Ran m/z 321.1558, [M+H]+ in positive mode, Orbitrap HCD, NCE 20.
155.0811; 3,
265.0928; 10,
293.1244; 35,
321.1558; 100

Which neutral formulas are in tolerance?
C15H20N4O4 (+0.2 ppm), C15H26ClFN2S (-1.3 ppm), C10H21ClN8O2 (+2.9 ppm); 18 CHNOPSFCl formulas within 5 ppm
Assigned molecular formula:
C15H20N4O4
Calculated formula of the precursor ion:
C15H21N4O4+
So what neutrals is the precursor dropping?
C2H4 (ethylene) to 293.1244
Contained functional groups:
ester, pyrazole, pyrimidine
Annotated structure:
CCOC(=O)c1cnn(-c2nc(OCC)cc(OCC)n2)c1C
Proper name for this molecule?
ethyl 1-(4,6-diethoxy-2-pyrimidinyl)-5-methyl-1H-pyrazole-4-carboxylate
